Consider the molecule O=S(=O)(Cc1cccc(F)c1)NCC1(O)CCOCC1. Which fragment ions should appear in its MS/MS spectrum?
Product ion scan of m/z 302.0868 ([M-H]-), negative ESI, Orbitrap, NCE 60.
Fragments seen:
63.9618(1.000) = O2S-; 64.9696(0.097) = HO2S-; 78.9726(0.133); 91.9805(0.047); 109.0452(0.051); 188.0176(0.074) = C10H6NOS-
